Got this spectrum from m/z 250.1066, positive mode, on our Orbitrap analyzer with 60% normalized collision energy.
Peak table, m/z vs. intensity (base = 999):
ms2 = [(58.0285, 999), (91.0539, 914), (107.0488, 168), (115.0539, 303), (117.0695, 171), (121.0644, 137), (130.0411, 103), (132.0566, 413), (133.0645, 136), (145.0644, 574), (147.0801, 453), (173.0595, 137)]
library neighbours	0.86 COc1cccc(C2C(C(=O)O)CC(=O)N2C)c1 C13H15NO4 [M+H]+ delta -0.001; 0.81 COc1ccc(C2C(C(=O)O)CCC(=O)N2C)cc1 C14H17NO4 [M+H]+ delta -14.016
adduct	[M+H]+
neutral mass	249.1001
formula	C13H15NO4
smiles	COc1ccc(C2C(C(=O)O)CC(=O)N2C)cc1
